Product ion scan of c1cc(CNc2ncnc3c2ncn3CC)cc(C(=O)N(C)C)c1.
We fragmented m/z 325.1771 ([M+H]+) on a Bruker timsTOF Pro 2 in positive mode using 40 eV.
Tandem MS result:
119.0497 (999) <C8H7O+>
252.1251 (939) <C14H14N5+>
224.0937 (525) <C12H10N5+>
91.0549 (355) <C7H7+>
280.1202 (217) <C15H14N5O+>
106.0657 (131) <C7H8N+>
147.0671 (74) <C7H7N4+>
207.0677 (62) <C12H7N4+>
197.0826 (43)
223.0857 (42)
176.0935 (39) <C8H10N5+>
225.1143 (37)
226.1114 (37)
251.1180 (37)
162.0918 (28) <C10H12NO+>
148.0634 (25) <C6H6N5+>
CCS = 178.2
